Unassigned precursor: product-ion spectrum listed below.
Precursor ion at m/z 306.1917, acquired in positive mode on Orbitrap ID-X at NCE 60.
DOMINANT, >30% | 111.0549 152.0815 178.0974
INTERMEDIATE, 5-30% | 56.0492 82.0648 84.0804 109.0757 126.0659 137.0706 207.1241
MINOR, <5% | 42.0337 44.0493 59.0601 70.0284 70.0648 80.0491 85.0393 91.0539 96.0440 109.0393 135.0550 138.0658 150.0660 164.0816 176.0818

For [M+H]+ the neutral molecule weighs 306.1917 - 1.0073 = 305.1844.
Exam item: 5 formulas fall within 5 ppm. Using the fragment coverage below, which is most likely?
C10H24ClN9 +0.3 ppm, 41%
C15H31NOS2 -0.9 ppm, 10%
C10H23F4N5O +1.8 ppm, 1%
C14H27NO6 +1.9 ppm, 10%
C15H23N5O2 -2.5 ppm, 100%
Under C15H23N5O2, m/z 111.0549 reads as C5H7N2O+; under C10H24ClN9 it has no valid formula.
Since C15H23N5O2 explains more fragment intensity than any rival, it was chosen (-2.5 ppm, RDBE 7).
Main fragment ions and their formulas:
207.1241 C10H15N4O+, loss of C5H9NO
178.0974 C9H12N3O+, loss of C6H12N2O
152.0815 C7H10N3O+, loss of C8H14N2O
137.0706 C7H9N2O+, loss of C8H15N3O
111.0549 C5H7N2O+, loss of C10H17N3O
109.0757 C6H9N2+, loss of C9H15N3O2
82.0648 C5H8N+, loss of C10H16N4O2
The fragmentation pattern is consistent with COc1cc(N2CCN(CC(=O)N3CCCC3)CC2)ncn1, formula C15H23N5O2.
